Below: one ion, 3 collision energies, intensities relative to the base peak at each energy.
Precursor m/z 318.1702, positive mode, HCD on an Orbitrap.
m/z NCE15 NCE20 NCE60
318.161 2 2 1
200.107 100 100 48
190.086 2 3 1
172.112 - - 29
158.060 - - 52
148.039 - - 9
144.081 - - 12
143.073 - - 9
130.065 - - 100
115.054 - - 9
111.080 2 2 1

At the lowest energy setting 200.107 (C13H14NO+) is the base peak; at the highest, 130.065 (C9H8N+) is.
- Anyone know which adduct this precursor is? [M+H]+
- Annotate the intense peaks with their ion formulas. 200.107 C13H14NO+, 172.112 C12H14N+, 158.060 C10H8NO+, 144.081 C10H10N+, 130.065 C9H8N+
- Candidate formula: C18H23NO4
- What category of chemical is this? Indoles and derivatives
- Structural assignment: c1cccc2c1N(CCC)C(=O)C2(O)C1COC(C)(C)CC1=O
